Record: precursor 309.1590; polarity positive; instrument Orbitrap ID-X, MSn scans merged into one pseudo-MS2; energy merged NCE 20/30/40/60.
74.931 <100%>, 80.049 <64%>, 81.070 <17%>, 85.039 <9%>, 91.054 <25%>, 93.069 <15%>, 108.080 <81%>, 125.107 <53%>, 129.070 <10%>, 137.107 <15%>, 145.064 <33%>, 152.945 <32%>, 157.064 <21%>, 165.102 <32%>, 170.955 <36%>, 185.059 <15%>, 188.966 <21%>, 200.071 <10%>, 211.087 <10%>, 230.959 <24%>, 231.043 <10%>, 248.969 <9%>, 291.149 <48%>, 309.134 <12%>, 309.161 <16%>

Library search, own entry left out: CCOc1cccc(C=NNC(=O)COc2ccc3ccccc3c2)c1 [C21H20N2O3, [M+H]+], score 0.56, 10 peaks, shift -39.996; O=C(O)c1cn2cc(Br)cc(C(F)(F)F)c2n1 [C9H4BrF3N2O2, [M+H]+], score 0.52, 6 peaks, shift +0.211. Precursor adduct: [M+H]+. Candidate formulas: C14H21ClN6 (+0.3 ppm), C19H20N2O2 (-2.4 ppm), C10H22FN6O2P (-2.8 ppm); 13 CHNOPSFCl formulas within 5 ppm. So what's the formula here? C19H20N2O2. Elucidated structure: O=C(COc1ccc2ccccc2c1)NN=CC1CC=CCC1. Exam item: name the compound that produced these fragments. N'-(3-cyclohexen-1-ylmethylene)-2-(2-naphthyloxy)acetohydrazide.
